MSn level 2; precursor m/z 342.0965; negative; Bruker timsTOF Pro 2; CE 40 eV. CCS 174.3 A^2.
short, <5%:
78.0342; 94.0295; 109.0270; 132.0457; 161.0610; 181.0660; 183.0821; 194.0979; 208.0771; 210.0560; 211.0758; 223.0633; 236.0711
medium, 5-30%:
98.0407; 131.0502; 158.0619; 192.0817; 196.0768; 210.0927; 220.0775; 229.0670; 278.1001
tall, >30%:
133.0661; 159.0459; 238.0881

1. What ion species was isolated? [M-H]-
2. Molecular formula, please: C16H16F3NO4
3. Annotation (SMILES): C1CC(C(=O)O)(C(F)(F)F)CN1C(=O)C1CCOc2ccccc21
4. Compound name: 1-(3,4-dihydro-2H-1-benzopyran-4-carbonyl)-3-(trifluoromethyl)pyrrolidine-3-carboxylic acid
